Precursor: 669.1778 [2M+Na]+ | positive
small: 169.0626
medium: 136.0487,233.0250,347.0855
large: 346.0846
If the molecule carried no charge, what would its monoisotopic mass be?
323.0940
MolecularFormula:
C14H17N3O4S
Peak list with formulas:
136.0487 C4H7N3NaO+
Write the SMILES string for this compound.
CCc1nc(NS(=O)(=O)c2cccc3c2OC(C)(C)C3)no1
Instrument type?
Bruker timsTOF Pro 2
Energy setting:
60 eV
CCS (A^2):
243.5
